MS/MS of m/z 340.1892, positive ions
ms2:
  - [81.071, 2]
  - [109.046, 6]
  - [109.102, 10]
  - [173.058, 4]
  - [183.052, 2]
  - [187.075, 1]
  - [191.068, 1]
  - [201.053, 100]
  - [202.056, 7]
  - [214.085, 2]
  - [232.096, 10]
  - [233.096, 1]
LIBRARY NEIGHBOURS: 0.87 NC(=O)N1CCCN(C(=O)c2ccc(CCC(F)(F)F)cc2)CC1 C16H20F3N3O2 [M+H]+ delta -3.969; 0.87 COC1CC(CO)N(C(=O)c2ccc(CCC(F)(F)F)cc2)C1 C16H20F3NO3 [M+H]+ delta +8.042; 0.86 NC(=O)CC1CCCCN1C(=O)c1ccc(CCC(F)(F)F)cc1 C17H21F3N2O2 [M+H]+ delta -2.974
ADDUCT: [M+H-H2O]+
CANDIDATE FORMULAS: C19H26F3NO2 (+2.6 ppm), C17H31N3OS2 (+4.6 ppm), C22H25F2NO (+5.8 ppm), C12H23F4N7O (+6.9 ppm), C18H32NO2PS (+9.4 ppm); 43 CHNOPSFCl formulas within 10 ppm
FORMULA: C19H26F3NO2
PRECURSOR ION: C19H25F3NO+
FRAGMENTS: 232.096 C11H13F3NO+, 201.053 C10H8F3O+, 173.058 C9H8F3+, 109.102 C8H13+
SMILES: CN(CC1(O)CCCCCC1)C(=O)c1ccc(CCC(F)(F)F)cc1
INSTRUMENT: Bruker timsTOF Pro 2
COLLISION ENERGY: 40 eV
CCS: 188.2
